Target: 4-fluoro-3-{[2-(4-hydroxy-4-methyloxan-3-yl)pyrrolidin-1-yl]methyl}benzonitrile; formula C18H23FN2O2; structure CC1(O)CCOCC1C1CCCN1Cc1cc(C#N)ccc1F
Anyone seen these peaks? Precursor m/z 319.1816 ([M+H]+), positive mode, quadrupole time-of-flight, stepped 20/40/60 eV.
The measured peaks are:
79.054 2 = C6H7+, 81.070 2 = C6H9+, 107.029 9 = C7H4F+, 134.040 100 = C8H5FN+, 163.067 3 = C9H8FN2+, 203.098 82 = C12H12FN2+, 301.171 3 = C18H22FN2O+, 319.182 59 = C18H24FN2O2+
CCS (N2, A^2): 173.9
